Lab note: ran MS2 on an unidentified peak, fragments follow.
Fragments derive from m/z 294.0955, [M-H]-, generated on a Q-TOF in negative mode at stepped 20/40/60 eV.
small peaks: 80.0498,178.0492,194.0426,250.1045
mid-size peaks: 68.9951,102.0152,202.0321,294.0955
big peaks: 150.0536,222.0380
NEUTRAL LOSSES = CO2 (carbon dioxide) to 250.1045
FORMULA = C12H16F3NO4
SMILES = C1CC(C(F)(F)F)CC(C(=O)O)N1C(=O)OCC1CC1
